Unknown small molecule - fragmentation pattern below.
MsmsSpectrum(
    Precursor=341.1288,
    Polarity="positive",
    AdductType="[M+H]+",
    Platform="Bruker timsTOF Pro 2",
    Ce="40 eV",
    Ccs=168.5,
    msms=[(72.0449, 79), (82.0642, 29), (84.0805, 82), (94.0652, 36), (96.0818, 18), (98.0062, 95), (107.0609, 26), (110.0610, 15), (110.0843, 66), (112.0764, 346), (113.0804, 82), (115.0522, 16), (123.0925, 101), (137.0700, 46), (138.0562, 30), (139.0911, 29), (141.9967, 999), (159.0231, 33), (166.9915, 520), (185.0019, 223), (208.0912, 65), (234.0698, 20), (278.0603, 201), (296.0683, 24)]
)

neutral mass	340.1205
diagnostic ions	84.0805 = tetrahydropyridinium (piperidine type)
formula	C14H20N4O4S
rdbe	7
groups	carboxylic acid; amide; urea; piperidine; thiazole
smiles	CN(C)C(=O)N1CCC(C(=O)NCc2nc(C(=O)O)cs2)CC1
